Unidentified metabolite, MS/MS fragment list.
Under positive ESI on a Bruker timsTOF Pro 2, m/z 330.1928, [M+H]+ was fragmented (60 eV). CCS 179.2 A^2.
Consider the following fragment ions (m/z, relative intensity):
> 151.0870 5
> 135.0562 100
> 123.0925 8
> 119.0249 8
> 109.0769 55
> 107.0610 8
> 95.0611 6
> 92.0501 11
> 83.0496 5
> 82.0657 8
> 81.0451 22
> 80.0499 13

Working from [M+H]+: M = 330.1928 - 1.0073 = 329.1855 Da.
Accurate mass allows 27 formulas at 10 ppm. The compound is C17H23N5O2 (+1.1 ppm, 9 rings plus double bonds).
Peak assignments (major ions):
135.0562 C7H7N2O+, loss of C10H17N3O
123.0925 C7H11N2+, loss of C10H13N3O2
119.0249 C6H3N2O+, loss of C11H21N3O
109.0769 C6H9N2+, loss of C11H15N3O2
92.0501 C6H6N+, loss of C11H18N4O2
81.0451 C4H5N2+, loss of C13H19N3O2
80.0499 C5H6N+, loss of C12H18N4O2
Cleavage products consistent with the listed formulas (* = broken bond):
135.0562 *C(=O)Nc1cncc(C)c1
119.0249 *C(=O)Nc1cncc(*)c1
109.0769 *Nc1cncc(C)c1
92.0501 *c1cncc(C)c1
Our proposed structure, CCn1cc(C2OCCCC2NC(=O)Nc2cncc(C)c2)cn1, matches the formula C17H23N5O2.
